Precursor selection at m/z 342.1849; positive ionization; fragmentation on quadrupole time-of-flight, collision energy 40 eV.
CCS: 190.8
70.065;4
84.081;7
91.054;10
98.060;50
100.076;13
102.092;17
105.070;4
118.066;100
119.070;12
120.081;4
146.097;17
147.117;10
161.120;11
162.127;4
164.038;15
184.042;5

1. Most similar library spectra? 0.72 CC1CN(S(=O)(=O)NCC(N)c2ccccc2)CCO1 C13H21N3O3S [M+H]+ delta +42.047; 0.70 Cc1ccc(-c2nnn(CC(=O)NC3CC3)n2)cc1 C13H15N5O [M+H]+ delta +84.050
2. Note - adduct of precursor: [M+H]+
3. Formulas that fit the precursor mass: C16H27N3O3S (+0.9 ppm), C11H22F3N7O2 (-3.2 ppm), C11H25F2N7OS (-9.7 ppm); 39 CHNOPSFCl formulas within 10 ppm
4. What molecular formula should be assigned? C16H27N3O3S
5. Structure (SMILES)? CC1CN(S(=O)(=O)NCC(N)c2ccc(C(C)C)cc2)CCO1
